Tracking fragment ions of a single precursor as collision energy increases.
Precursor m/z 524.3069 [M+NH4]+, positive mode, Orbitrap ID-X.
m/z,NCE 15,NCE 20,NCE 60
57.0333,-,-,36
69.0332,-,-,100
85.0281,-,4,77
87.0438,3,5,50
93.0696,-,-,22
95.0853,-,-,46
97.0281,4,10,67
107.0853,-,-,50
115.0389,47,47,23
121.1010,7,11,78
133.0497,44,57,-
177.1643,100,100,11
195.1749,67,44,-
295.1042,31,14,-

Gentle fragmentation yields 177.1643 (C13H21+) as the main ion, while stronger fragmentation makes 69.0332 (C4H5O+) the main ion.
Assigned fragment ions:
195.1749 C13H23O+; 177.1643 C13H21+; 133.0497 C5H9O4+; 121.1010 C9H13+; 115.0389 C5H7O3+; 107.0853 C8H11+; 97.0281 C5H5O2+; 95.0853 C7H11+
Molecular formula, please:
C24H42O11
SMILES:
CC(O)C=CC1C(C)CC(OC2OC(COC3OCC(O)(CO)C3O)C(O)C(O)C2O)CC1(C)C
